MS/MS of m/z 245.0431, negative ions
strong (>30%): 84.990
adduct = [M-H]-
candidate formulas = C11H9F3O3 (0.0 ppm), C6H10ClF3N4O (+3.5 ppm), C8H16ClFO3S (+4.5 ppm); 16 CHNOPSFCl formulas within 5 ppm
formula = C11H9F3O3
groups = carboxylic acid; benzene ring; trifluoromethyl
smiles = c1(OC(F)(F)F)ccc(C2CC2C(=O)O)cc1
instrument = Orbitrap ID-X
collision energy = NCE 60%
